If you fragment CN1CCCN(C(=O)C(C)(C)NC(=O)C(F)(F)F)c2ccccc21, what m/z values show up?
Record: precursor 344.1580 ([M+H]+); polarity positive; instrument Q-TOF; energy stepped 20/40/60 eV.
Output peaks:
* 114.0168 [8] C2H3F3NO+
* 119.0612 [12]
* 120.0681 [6] C7H8N2+
* 130.0659 [6]
* 133.0767 [19]
* 134.0844 [5] C8H10N2+
* 135.0922 [15] C8H11N2+
* 144.0814 [3]
* 147.0933 [3]
* 148.1000 [24] C9H12N2+
* 154.0479 [59] C5H7F3NO+
* 162.1156 [21] C10H14N2+
* 163.1234 [66] C10H15N2+
* 216.1263 [8]
* 231.1500 [7]
* 344.1591 [100] C16H21F3N3O2+
CCS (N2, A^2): 169.3
